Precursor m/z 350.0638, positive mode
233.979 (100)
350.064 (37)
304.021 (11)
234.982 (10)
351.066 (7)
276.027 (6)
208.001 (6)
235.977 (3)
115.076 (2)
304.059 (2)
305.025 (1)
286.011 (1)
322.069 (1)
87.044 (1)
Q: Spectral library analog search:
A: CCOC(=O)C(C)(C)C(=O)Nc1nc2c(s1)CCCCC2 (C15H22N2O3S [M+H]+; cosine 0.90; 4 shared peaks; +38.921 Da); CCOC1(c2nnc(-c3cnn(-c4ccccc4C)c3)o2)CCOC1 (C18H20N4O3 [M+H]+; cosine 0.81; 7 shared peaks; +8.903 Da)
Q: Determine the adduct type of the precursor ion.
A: [M+H]+
Q: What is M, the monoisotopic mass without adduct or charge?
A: 349.0555
Q: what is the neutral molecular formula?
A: C15H15N3O3S2
Q: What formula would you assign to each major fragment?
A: 304.021 C13H10N3O2S2+; 276.027 C12H10N3OS2+; 233.979 C9H4N3OS2+; 208.001 C8H6N3S2+
Q: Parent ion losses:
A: C2H6O (ethanol) to 304.021
Q: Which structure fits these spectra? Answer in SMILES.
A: c1(NC(=O)C2(OCC)CCOC2)nc2ccc3scnc3c2s1
Q: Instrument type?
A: Bruker timsTOF Pro 2
Q: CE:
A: 20 eV
Q: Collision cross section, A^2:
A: 181.7
